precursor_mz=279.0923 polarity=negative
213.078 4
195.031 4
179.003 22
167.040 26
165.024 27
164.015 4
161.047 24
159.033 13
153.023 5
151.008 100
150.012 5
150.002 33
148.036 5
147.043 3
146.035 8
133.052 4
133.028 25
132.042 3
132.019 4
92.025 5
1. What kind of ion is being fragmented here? [M-H]-
2. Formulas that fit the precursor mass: C12H16N4O2S (+0.6 ppm), C11H18ClF5 (-7.7 ppm), C12H13FN4O3 (+8.6 ppm); 29 CHNOPSFCl formulas within 10 ppm
3. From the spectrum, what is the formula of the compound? C12H16N4O2S
4. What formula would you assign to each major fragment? 167.040 C6H7N4S-, 165.024 C6H5N4S-, 151.008 C5H3N4S-
5. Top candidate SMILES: CC1(O)CCCN(c2ncnc3c2NC(=O)CS3)C1
6. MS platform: Bruker timsTOF Pro 2
7. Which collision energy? 60 eV
8. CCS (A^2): 160.5
